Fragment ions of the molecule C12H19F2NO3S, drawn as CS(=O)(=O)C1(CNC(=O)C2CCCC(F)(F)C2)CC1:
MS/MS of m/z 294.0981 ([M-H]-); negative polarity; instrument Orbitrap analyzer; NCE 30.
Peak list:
[63.9620, 30], [78.9854, 415], [119.0167, 453], [148.0432, 62], [176.0379, 39], [252.0693, 221], [254.0849, 138], [274.0911, 999], [294.0974, 52]
